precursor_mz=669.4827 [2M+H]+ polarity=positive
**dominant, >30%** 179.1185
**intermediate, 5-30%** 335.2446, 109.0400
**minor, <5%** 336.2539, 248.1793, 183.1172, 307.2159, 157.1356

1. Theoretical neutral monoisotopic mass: 334.2369
2. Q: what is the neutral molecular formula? C18H30N4O2
3. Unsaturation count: 6
4. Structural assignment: CCC(CC)n1ncc(C(=O)N2CCC(N3CCC(O)C3)C2)c1C
5. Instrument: Bruker timsTOF Pro 2
6. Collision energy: 60 eV
7. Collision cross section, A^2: 260.3
